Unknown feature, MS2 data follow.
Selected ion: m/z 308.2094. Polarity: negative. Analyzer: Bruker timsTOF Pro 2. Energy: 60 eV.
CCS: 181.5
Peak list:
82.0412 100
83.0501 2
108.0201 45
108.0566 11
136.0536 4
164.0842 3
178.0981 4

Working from [M-H]-: M = 308.2094 + 1.0073 = 309.2167 Da.
Candidates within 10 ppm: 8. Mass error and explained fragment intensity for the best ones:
C15H27N5O2 +0.7 ppm, 100%
C10H28ClN9 +3.4 ppm, 32%
C13H26F3N5 +8.6 ppm, 89%
C15H32FNO2S +9.4 ppm, 60%
C15H27N5O2 explains m/z 136.0536 as C6H6N3O-, a fragment for which C13H26F3N5 has no subformula.
Fragments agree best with C15H27N5O2, which has 5 rings plus double bonds and a +0.7 ppm error.
Fragment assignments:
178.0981 C9H12N3O-, loss of C6H14N2O
136.0536 C6H6N3O-, loss of C9H20N2O
108.0566 C5H6N3-, loss of C10H20N2O2
108.0201 C4H2N3O-, loss of C11H24N2O
82.0412 C3H4N3-, loss of C12H22N2O2
Fragment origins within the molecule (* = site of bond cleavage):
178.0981 *C(C)C(=O)Nc1ccnn1C(C)C
108.0201 *C(=O)Nc1ccnn1*
82.0412 *Nc1ccnn1*
Final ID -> CC(C(=O)Nc1ccnn1C(C)C)N1CCN(CCO)CC1 | C15H27N5O2
